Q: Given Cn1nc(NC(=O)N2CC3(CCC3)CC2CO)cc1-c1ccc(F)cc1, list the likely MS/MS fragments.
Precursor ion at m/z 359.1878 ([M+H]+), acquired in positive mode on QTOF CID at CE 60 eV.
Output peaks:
- Medium: 79.055 192.094 203.050 150.068 175.067 81.070 177.071 163.067 151.068 160.044 176.058 173.052 150.036 77.039 142.123 200.063
- Strong: 218.073 148.057 135.049
Collision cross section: 189.8
